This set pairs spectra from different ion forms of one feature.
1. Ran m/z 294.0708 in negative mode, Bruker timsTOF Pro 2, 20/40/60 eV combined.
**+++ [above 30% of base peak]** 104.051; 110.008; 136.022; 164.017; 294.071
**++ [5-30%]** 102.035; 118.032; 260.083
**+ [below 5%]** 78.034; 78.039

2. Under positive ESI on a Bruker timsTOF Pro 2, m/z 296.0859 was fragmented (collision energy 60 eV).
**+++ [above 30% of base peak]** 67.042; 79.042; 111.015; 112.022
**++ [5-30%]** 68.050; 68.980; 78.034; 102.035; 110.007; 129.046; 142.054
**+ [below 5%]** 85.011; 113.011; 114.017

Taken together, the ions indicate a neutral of 295.0781 from 294.0708 as [M-H]-; 295.0786 from 296.0859 as [M+H]+.
Formula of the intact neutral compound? C16H13N3OS. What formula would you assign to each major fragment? from the [M-H]- precursor, 164.017 C8H6NOS-; 136.022 C7H6NS-; 118.032 C4H8NOS-; 110.008 C5H4NS-; 104.051 C7H6N-. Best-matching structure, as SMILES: N#Cc1ccc(N2CCC(Sc3ccncc3)C2=O)cc1.
